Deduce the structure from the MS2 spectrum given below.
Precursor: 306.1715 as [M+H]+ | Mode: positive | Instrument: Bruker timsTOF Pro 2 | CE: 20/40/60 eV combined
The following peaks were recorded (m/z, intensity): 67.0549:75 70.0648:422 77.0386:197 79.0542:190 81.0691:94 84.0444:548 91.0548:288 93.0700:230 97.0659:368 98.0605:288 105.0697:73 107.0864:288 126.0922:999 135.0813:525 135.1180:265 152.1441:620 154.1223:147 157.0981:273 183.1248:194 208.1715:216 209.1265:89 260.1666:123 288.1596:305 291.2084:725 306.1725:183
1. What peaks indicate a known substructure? 91.0548 = benzyl/tropylium; 77.0386 = phenyl
2. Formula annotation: C17H23NO4
3. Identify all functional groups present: amide; alcohol; benzene ring
4. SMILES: CC(Oc1cccc(CO)c1)C(=O)N1CC2(CCCOC2)C1
